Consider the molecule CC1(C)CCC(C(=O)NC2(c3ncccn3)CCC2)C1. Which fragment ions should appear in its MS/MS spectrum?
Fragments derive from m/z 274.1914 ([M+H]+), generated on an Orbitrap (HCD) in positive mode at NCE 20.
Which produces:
[150.1024, 1.00]; [274.1912, 0.64]; [133.0759, 0.36]; [97.1011, 0.23]; [107.0603, 0.07]; [125.0959, 0.06]
